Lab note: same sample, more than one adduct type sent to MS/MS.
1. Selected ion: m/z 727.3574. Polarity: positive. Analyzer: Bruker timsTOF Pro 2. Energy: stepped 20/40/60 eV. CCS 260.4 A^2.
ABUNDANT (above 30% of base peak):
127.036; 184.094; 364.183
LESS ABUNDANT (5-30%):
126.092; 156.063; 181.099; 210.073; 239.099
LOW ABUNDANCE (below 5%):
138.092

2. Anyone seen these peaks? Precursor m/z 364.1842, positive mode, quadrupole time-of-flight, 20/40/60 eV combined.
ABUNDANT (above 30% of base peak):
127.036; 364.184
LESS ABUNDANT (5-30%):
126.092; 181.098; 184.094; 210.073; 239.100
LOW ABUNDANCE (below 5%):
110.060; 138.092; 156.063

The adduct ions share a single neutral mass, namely 363.1751 from 727.3574 as [2M+H]+, 363.1769 from 364.1842 as [M+H]+.
Formula	C19H23F2N3O2
Fragments	from the [M+H]+ precursor, 210.073 C11H10F2NO+; 184.094 C10H12F2N+; 181.098 C9H13N2O2+; 127.036 C7H5F2+; 126.092 C7H12NO+
Smiles	CCc1noc(CC)c1CNC(=O)N(Cc1c(F)cccc1F)C1CC1
